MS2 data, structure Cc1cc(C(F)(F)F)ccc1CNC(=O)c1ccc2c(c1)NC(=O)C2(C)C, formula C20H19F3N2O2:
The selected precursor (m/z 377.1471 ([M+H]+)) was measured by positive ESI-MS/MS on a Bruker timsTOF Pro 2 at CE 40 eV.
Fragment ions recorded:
strong (>30%): 173.058
medium (5-30%): 133.045 188.071
CCS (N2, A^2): 198.4
